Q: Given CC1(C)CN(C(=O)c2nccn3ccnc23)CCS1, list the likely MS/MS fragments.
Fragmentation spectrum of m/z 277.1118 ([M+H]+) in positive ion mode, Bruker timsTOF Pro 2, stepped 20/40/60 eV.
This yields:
|| peak_mz || intensity || assignment ||
|| 118.041 || 0.35 || C6H4N3+ ||
|| 120.056 || 0.15 || C6H6N3+ ||
|| 145.053 || 0.06 ||  ||
|| 146.036 || 0.06 || C7H4N3O+ ||
|| 162.103 || 0.08 ||  ||
|| 199.099 || 0.10 || C11H11N4+ ||
|| 259.102 || 0.22 || C13H15N4S+ ||
|| 277.113 || 1.00 || C13H17N4OS+ ||
CCS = 163.2
